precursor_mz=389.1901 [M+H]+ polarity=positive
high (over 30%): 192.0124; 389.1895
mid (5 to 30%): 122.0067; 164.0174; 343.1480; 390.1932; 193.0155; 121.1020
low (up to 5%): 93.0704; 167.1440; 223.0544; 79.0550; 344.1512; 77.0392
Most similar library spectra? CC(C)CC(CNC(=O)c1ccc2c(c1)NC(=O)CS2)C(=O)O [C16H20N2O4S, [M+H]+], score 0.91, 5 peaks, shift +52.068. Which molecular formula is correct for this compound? C21H28N2O3S. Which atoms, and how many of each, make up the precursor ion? C21H29N2O3S+. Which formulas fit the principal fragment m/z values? 343.1480 C19H23N2O2S+; 192.0124 C9H6NO2S+; 167.1440 C11H19O+; 164.0174 C8H6NOS+; 122.0067 C6H4NS+; 121.1020 C9H13+; 93.0704 C7H9+. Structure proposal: CN(C(=O)c1ccc2c(c1)NC(=O)CS2)C1CC(OCC)C12CCCCC2. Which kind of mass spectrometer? Bruker timsTOF Pro 2. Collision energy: 20/40/60 eV combined. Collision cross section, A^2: 198.7.
